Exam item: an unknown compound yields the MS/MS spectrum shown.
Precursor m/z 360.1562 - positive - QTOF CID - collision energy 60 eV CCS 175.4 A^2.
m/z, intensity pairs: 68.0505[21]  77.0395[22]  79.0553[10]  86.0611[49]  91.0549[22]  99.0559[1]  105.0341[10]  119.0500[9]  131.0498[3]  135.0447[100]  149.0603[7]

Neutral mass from [M+H]+: 360.1562 - 1.0073 = 359.1489 Da.
Elemental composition C18H21N3O5 (+2.2 ppm, RDBE 10), picked from 67 formulas within 10 ppm.
Sub-formulas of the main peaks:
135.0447 C8H7O2+, loss of C10H15N3O3
91.0549 C7H7+, loss of C11H15N3O5; benzyl/tropylium
86.0611 C4H8NO+, loss of C14H14N2O4
77.0395 C6H5+, loss of C12H17N3O5; phenyl
68.0505 C4H6N+, loss of C14H16N2O5
Portions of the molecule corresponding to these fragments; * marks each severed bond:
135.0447 *Cc1cccc2c1OCO2
86.0611 *C1CC(O)CN1*
The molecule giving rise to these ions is CCc1noc(C2CC(O)CN2C(=O)CCc2cccc3c2OCO3)n1 (C18H21N3O5).
